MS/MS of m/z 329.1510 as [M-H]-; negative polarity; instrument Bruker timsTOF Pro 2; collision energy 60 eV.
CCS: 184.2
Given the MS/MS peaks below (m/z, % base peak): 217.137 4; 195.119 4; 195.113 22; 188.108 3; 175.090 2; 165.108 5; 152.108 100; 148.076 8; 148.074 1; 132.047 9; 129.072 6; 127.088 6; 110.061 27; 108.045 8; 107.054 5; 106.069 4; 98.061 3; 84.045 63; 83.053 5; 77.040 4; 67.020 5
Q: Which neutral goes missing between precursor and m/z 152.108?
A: C9H7NO3
Q: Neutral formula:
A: C18H22N2O4
Q: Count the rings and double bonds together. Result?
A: 9
Q: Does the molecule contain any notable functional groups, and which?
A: carboxylic acid; amide; benzene ring; piperidine
Q: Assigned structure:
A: O=C(O)c1ccc(CNC(=O)C2CCCN(C(=O)C3CC3)C2)cc1
